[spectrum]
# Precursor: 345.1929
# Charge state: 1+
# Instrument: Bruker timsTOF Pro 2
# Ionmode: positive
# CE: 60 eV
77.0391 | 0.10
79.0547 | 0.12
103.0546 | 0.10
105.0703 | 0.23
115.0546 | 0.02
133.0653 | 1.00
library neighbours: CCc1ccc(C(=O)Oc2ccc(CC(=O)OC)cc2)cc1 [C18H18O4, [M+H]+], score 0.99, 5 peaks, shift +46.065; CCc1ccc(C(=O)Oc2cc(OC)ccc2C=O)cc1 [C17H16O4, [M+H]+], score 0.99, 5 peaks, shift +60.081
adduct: [M+H]+
candidate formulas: C18H24N4O3 (+2.3 ppm), C14H29FO8 (+2.8 ppm), C15H30F2O4S (+6.8 ppm), C16H23F3N4O (+9.4 ppm), C23H24N2O (-9.4 ppm); 41 CHNOPSFCl formulas within 10 ppm
formula: C18H24N4O3
fragments: 133.0653 C9H9O+; 105.0703 C8H9+; 103.0546 C8H7+; 79.0547 C6H7+; 77.0391 C6H5+
smiles: CCn1c(C2CC(OC)CN2Cc2ccc3c(c2)CCO3)n[nH]c1=O
